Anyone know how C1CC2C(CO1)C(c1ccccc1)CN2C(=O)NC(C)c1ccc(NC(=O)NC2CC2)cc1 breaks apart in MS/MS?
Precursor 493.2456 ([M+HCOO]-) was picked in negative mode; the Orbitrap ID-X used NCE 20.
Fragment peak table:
-----
44.998|1.00;
201.103|0.52 [C12H13N2O-];
245.129|0.49 [C14H17N2O2-];
447.240|0.40 [C26H31N4O3-];
118.066|0.10 [C8H8N-];
41.998|0.02 [CNO-]
-----
